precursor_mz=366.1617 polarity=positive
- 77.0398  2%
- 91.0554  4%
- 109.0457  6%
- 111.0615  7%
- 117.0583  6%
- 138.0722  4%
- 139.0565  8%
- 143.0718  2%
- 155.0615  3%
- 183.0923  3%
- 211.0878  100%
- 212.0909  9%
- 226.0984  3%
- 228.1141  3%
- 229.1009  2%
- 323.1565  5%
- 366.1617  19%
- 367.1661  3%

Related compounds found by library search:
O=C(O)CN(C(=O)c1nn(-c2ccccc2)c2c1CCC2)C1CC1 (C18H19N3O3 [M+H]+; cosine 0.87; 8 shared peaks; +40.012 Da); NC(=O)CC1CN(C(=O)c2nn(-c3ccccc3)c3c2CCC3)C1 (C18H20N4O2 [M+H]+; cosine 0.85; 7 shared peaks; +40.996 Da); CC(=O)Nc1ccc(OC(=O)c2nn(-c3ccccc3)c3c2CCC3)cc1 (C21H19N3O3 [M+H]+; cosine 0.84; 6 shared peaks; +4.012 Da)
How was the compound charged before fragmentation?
[M+H]+
Formula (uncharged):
C21H20FN3O2
Structure, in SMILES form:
O=C(NCc1ccc(CO)c(F)c1)c1nn(-c2ccccc2)c2c1CCC2
MS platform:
Bruker timsTOF Pro 2
Which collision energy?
20/40/60 eV combined
Collision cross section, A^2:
196.7
